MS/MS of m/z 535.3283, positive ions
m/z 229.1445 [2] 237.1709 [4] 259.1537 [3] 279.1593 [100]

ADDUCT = [2M+Na]+
FORMULA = C12H21FN4O
FRAGMENTS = 279.1593 C12H21FN4NaO+, 237.1709 C12H21N4O+
RDBE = 4
SMILES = CCCn1c(C)nnc1CN1CC(F)CC1CO
INSTRUMENT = Bruker timsTOF Pro 2
COLLISION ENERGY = stepped 20/40/60 eV
CCS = 217.4
